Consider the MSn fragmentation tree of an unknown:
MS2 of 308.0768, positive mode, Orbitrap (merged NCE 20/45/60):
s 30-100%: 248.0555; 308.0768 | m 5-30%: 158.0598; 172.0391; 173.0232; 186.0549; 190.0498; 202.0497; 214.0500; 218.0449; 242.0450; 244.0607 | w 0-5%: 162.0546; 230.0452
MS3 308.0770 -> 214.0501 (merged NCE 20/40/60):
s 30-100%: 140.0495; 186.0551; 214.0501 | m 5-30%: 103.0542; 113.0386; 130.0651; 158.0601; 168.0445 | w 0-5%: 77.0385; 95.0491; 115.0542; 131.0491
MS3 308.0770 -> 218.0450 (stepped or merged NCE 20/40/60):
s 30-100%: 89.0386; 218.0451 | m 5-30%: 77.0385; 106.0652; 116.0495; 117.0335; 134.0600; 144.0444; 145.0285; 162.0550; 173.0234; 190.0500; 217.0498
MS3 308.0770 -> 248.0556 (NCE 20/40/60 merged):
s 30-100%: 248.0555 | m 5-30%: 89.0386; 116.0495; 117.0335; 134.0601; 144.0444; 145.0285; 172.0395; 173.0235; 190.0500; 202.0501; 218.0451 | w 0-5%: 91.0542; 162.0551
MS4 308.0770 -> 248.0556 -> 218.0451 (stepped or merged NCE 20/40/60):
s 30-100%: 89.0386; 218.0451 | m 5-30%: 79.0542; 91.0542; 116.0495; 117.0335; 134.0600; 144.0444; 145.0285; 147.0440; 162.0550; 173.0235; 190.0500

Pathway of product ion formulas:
C14H14NO7+ -(C2H6O4)-> C12H8NO3+
C14H14NO7+ -(C3H6O3)-> C11H8NO4+
C14H14NO7+ -(C2H4O2)-> C12H10NO5+ -(CH2O)-> C11H8NO4+
Q: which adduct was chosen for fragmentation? [M+H]+
Molecular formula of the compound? C14H13NO7
Identify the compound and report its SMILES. O=C1NC2C(=CC(O)C(O)C2O)c2cc3c(c(O)c21)OCO3
Name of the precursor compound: Narciclasine
In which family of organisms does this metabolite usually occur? Amaryllidaceae
